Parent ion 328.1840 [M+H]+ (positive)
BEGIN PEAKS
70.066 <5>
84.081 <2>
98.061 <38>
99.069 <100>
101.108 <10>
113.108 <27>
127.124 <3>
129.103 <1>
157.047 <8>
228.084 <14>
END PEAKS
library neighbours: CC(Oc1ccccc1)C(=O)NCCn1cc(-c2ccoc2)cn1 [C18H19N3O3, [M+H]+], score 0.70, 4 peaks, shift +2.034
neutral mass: 327.1758
candidate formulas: C16H23F2N3O2 (+2.7 ppm), C11H24ClF2N7 (+5.3 ppm), C13H30ClN3O2S (+6.1 ppm), C12H30N3O3PS (+6.6 ppm); 29 CHNOPSFCl formulas within 10 ppm
formula: C16H23F2N3O2
groups: amide, tertiary amine, benzene ring, piperazine, aryl fluoride
smiles: CC(Oc1ccc(F)c(F)c1)C(=O)NCCN1CCN(C)CC1
instrument: Bruker timsTOF Pro 2
collision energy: 40 eV
ccs: 178.1
